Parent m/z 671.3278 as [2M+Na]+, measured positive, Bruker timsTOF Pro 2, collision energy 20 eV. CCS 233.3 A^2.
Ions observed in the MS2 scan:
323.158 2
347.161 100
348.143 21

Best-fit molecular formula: C17H20N6O. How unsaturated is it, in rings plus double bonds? 11.
